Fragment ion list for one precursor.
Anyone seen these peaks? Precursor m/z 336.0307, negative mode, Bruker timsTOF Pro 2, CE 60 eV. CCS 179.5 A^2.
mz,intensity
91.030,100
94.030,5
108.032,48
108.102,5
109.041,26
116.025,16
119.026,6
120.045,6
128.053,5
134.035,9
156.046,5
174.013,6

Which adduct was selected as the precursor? [M-H]-
What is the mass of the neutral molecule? 337.0385
Annotate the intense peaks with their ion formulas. 174.013 C10H5ClN-, 134.035 C6H4N3O-, 116.025 C6H2N3-, 109.041 C5H5N2O-, 91.030 C5H3N2-
m/z 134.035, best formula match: C6H4N3O-
MolecularFormula: C15H13Cl2N3O2
RDB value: 10
What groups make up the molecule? amide; benzene ring; aryl chloride
Top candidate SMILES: C(=O)(c1cc(C(N)=O)c[nH]1)N1CCc2cc(Cl)cc(Cl)c2C1
